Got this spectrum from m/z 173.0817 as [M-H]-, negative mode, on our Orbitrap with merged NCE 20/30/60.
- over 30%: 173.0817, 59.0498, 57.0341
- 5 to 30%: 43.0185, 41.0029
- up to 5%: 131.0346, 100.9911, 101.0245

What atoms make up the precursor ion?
C8H13O4-
Empirical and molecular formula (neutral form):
C8H14O4
Functional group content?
carboxylic acid
Annotated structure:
CC(C)OC1(C(=O)O)CCOC1
